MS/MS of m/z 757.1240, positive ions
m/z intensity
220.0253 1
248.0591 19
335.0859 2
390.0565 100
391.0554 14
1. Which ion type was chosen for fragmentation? [2M+Na]+
2. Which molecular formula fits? C15H17N3O4S2
3. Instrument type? Bruker timsTOF Pro 2
4. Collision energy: 20/40/60 eV combined
5. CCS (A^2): 257.7
